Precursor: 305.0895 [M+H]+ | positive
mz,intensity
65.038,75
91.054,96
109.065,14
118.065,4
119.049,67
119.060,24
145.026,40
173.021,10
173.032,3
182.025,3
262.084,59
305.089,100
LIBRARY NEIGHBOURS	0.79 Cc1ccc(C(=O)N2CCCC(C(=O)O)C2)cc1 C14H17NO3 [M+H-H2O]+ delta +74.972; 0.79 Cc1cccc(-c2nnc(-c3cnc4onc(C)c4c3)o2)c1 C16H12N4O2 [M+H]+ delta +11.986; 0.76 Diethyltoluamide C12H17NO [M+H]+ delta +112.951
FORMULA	C16H11F3N2O
PRECURSOR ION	C16H12F3N2O+
RDBE	11
SMILES	c1cc(C)ccc1-c1nnc(-c2ccc(C(F)(F)F)cc2)o1
INSTRUMENT	Orbitrap ID-X, MSn scans merged into one pseudo-MS2
COLLISION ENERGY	NCE 20/40/45/60 merged
